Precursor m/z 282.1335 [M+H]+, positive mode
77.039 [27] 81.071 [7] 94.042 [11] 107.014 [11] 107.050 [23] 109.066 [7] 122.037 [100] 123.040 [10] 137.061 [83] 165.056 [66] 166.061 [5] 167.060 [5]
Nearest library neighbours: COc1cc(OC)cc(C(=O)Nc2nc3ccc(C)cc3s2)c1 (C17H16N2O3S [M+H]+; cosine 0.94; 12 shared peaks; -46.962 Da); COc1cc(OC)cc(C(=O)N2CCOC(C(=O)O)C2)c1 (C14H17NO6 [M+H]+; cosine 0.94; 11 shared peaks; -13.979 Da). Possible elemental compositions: C14H19NO5 (-0.4 ppm), C12H21F2NO2S (+0.4 ppm), C9H20ClN5O3 (+2.7 ppm), C7H16F5N5O (-4.5 ppm), C7H17ClFN9 (-6.1 ppm); 17 CHNOPSFCl formulas within 10 ppm. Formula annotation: C14H19NO5. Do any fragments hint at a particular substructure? 77.039 = phenyl. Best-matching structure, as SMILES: c1c(OC)cc(C(=O)NCC(=O)OCCC)cc1OC. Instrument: Bruker timsTOF Pro 2. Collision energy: 40 eV. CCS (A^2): 169.3.
